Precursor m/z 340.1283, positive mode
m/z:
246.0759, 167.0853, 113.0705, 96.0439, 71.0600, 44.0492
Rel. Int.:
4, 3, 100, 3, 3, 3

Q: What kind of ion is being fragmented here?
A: [M+H]+
Q: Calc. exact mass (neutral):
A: 339.1219
Q: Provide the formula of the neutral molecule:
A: C18H17N3O4
Q: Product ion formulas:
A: 113.0705 C5H9N2O+, 71.0600 C3H7N2+
Q: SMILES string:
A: Cc1noc(NC(=O)c2c(O)c3cccc4c3n(c2=O)CCC4)c1C
Q: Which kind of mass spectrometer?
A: Orbitrap ID-X
Q: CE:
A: NCE 30
